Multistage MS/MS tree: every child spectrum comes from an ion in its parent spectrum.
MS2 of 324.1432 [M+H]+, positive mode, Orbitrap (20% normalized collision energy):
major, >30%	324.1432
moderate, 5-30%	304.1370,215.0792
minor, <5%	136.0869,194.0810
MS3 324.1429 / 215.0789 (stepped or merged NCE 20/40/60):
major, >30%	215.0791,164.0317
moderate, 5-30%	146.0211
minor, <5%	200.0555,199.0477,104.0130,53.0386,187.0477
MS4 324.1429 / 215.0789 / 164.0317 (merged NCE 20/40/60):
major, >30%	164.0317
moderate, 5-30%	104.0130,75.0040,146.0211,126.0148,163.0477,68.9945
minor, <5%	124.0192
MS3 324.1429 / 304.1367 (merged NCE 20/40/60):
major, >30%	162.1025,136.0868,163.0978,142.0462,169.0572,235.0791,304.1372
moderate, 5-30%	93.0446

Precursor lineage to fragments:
C15H17F3N5+, minus C5H7N3 gives C10H10F3N2+, minus CH6FN gives C9H4F2N+
C15H17F3N5+, minus FH gives C15H16F2N5+
FORMULA: C15H16F3N5
SMILES: Cc1cncnc1N1CCN(c2ccc(C(F)(F)F)cn2)CC1
